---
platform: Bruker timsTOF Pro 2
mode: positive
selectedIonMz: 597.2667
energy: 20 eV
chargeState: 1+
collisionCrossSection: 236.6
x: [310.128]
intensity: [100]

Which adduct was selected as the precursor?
[2M+Na]+
Write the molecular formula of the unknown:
C14H17N5O2
rdbe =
9
